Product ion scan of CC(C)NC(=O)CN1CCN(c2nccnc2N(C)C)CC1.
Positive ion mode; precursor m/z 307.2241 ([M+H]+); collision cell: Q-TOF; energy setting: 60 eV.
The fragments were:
# strong
120.056 [C6H6N3+]; 122.072 [C6H8N3+]; 134.072 [C7H8N3+]; 135.069 [C6H7N4+]; 149.083 [C7H9N4+]
# medium
79.030 [C4H3N2+]; 81.046 [C4H5N2+]; 93.046 [C5H5N2+]; 95.061 [C5H7N2+]; 98.085 [C5H10N2+]; 107.061 [C6H7N2+]; 132.056 [C7H6N3+]; 133.052 [C6H5N4+]; 147.068 [C7H7N4+]; 148.075; 150.090; 161.083 [C8H9N4+]; 163.099 [C8H11N4+]; 165.114 [C8H13N4+]
